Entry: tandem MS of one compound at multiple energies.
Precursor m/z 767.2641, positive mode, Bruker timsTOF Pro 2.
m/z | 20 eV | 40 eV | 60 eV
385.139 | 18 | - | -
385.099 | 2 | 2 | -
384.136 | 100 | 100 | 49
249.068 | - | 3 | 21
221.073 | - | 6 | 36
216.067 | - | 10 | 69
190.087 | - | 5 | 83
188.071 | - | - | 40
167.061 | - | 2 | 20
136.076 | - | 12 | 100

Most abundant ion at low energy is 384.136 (C20H19FN3O4+); at high energy it is 136.076 (C8H10NO+).
Which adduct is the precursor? [2M+H]+. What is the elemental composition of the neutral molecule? C20H18FN3O4. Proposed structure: COc1ccc(N2CC(c3nc(COc4cccc(F)c4)no3)CC2=O)cc1.
